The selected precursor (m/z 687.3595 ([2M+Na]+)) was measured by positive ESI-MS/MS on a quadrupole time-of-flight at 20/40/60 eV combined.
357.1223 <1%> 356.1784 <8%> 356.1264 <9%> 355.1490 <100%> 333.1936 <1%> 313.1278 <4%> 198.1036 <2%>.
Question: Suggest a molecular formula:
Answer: C17H24N4O3
Question: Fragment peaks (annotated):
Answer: 313.1278 C14H18N4NaO3+
Question: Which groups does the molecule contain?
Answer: amide, urea, pyridine, piperidine
Question: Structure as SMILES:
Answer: CC(C)Oc1ccc(C(=O)N2CCCC(N3CCNC3=O)C2)cn1
